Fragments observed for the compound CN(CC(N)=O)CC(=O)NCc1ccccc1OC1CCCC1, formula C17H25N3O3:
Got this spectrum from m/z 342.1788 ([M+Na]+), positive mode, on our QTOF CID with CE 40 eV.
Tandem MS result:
342.182:9, 274.117:30, 215.080:10, 168.075:11, 153.115:9, 122.068:7, 110.072:100, 81.019:6
Ion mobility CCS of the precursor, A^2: 188.2
